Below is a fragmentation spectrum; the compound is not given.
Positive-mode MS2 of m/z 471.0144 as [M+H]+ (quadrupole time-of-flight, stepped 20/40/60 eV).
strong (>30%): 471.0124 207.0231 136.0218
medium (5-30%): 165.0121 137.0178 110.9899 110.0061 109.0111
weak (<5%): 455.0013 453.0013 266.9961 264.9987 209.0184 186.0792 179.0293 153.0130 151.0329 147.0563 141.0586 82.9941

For [M+H]+ the neutral molecule weighs 471.0144 - 1.0073 = 470.0071.
Allowing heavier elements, C20H15BrN4O3S fits at +4.9 ppm (RDBE 15).
Here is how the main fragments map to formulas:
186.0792 C11H10N2O+, loss of C9H6BrN2O2S
179.0293 C8H7N2OS+, loss of C12H9BrN2O2
165.0121 C7H5N2OS+, loss of C13H11BrN2O2
153.0130 C6H5N2OS+, loss of C14H11BrN2O2
137.0178 C6H5N2S+, loss of C14H11BrN2O3
Compound: s1ccc(-c2nnc(CCC(=O)Nc3ccc(Oc4cccc(Br)c4)nc3)o2)c1; Formula: C20H15BrN4O3S
